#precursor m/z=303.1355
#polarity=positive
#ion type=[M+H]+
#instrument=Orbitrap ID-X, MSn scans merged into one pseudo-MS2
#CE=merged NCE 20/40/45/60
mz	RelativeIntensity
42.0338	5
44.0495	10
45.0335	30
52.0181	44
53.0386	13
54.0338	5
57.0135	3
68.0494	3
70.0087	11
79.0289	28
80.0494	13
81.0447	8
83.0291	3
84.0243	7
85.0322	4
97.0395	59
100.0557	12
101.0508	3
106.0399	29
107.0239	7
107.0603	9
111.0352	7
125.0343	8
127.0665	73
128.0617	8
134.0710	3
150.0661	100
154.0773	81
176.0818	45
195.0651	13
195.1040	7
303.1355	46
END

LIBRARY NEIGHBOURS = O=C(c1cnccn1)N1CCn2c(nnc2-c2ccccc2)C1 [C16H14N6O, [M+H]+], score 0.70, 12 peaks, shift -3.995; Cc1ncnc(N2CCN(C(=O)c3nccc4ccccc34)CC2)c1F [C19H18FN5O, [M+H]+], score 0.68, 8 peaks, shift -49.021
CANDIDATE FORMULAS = C13H25ClF2OS (-0.2 ppm), C13H19FN2O5 (+1.4 ppm), C14H15FN6O (-3.0 ppm), C16H24ClFS (+3.6 ppm), C16H18F4O (-3.8 ppm); 21 CHNOPSFCl formulas within 5 ppm
FORMULA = C14H15FN6O
FRAGMENTS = 176.0818 C9H10N3O+, 154.0773 C7H9FN3+, 150.0661 C7H8N3O+, 106.0399 C5H4N3+, 52.0181 C3H2N+
NAME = 5-fluoro-4-methyl-6-[4-(pyrazine-2-carbonyl)piperazin-1-yl]pyrimidine
SMILES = Cc1ncnc(N2CCN(C(=O)c3cnccn3)CC2)c1F
